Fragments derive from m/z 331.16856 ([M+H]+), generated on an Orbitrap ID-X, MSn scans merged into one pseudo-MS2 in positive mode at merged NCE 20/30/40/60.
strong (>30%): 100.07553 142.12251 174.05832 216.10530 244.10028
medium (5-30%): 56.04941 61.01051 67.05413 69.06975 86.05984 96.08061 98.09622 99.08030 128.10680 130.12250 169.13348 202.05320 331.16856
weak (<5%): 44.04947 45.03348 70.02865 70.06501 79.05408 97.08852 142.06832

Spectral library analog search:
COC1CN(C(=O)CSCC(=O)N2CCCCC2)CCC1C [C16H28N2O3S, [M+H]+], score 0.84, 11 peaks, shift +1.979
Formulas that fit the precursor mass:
C15H26N2O4S (-0.1 ppm), C8H21ClF2N10 (+1.7 ppm), C12H24F2N2O6 (+3.2 ppm), C16H22N6S (-4.2 ppm), C17H27ClO4 (+4.5 ppm); 22 CHNOPSFCl formulas within 5 ppm
Molecular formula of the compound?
C15H26N2O4S
Q: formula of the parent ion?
C15H27N2O4S+
Structurally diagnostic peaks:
100.07553 = methylene-morpholinium
DBE:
4
Structure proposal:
C(=O)(CSCC(=O)N1CCOCC1)N1CCC(C)C(OC)C1
